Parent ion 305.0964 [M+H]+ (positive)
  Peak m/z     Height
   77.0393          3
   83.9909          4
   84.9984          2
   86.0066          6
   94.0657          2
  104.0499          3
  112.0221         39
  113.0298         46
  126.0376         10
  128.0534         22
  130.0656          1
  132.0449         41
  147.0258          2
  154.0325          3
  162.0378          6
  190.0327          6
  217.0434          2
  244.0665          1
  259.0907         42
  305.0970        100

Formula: C15H16N2O3S
Fragments: 259.0907 C14H15N2OS+, 132.0449 C8H6NO+, 128.0534 C6H10NS+, 126.0376 C6H8NS+, 113.0298 C5H7NS+, 112.0221 C5H6NS+, 86.0066 C3H4NS+, 83.9909 C3H2NS+
Diagnostic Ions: 77.0393 = phenyl
Name: 2-{3-[2-(propan-2-yl)-1,3-thiazole-5-amido]phenyl}acetic acid
Smiles: CC(C)c1ncc(C(=O)Nc2cccc(CC(=O)O)c2)s1
Instrument: Bruker timsTOF Pro 2
Collision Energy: 20/40/60 eV combined
Ccs: 167.5
